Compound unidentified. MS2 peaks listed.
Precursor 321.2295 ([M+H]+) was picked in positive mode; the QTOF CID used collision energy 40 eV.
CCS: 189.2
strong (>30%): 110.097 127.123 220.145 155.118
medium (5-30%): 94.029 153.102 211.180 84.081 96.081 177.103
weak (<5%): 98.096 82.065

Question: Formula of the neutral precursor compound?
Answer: C17H28N4O2
Question: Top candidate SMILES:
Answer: CC(C)(C)NC(=O)CN1CCC(CNC(=O)c2ccc[nH]2)CC1
